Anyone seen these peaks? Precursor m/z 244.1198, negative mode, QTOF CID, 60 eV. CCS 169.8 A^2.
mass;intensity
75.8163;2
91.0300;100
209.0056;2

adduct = [M-H]-
candidate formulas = C12H15N5O (-2.4 ppm), C7H15F4N5 (+2.9 ppm), C10H20N3O2P (-9.1 ppm); 8 CHNOPSFCl formulas within 10 ppm
formula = C12H15N5O
smiles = O=C(NC1CCCCC1)c1ccc2nnnn2c1
